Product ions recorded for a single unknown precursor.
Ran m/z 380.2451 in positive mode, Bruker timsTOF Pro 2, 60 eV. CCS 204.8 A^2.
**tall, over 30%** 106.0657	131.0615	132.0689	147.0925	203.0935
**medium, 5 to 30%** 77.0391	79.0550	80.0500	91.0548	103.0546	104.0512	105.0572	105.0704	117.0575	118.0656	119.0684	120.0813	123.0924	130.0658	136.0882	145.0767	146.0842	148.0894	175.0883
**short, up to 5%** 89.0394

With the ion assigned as [M+H]+, the free molecule has mass 380.2451 - 1.0073 = 379.2378.
With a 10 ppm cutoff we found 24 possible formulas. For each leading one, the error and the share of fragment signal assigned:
C19H30FN5O2 -1.4 ppm, 99%
C22H29N5O +1.6 ppm, 96%
C20H34N3O2P -2.7 ppm, 86%
C19H33N5OS -7.3 ppm, 96%
Tie-break: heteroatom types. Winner C22H29N5O (+1.6 ppm, RDBE 11); runner-up C19H30FN5O2 needs more element kinds.
Going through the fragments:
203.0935 C10H11N4O+, loss of C12H19N
175.0883 C10H11N2O+, loss of C12H19N3
148.0894 C8H10N3+, loss of C14H20N2O
106.0657 C7H8N+, loss of C15H22N4O
103.0546 C8H7+, loss of C14H23N5O
79.0550 C6H7+, loss of C16H23N5O
77.0391 C6H5+, loss of C16H25N5O; phenyl
Fragment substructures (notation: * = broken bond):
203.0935 *C(=O)c1cc(-c2c(C)nn(C)c2C)n[nH]1
103.0546 *C(C)c1ccccc1
79.0550 *c1ccccc1
77.0391 *c1ccccc1
Formula C22H29N5O - structure C(=O)(c1cc(-c2c(C)nn(C)c2C)n[nH]1)N(CCCC)C(C)c1ccccc1.
